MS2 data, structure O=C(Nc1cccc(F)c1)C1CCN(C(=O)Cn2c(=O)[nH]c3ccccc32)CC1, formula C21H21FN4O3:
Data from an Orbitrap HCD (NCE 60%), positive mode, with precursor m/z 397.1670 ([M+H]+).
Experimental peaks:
(56.0492,5)(C3H6N+) (84.0803,27)(C5H10N+) (94.0647,4)(C6H8N+) (112.0752,35)(C6H10NO+) (119.0599,44)(C7H7N2+) (147.0548,100)(C8H7N2O+)
